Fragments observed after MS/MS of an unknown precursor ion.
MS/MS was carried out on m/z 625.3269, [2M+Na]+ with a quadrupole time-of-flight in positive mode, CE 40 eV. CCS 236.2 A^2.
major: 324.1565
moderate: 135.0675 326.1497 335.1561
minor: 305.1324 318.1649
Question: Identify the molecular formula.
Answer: C18H23NO3
Question: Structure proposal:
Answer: CC1(C(=O)O)CCN(C(=O)C2(Cc3ccccc3)CCC2)C1
Question: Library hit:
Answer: 1-(1-benzylcyclobutanecarbonyl)-3-methylpyrrolidine-3-carboxylic acid
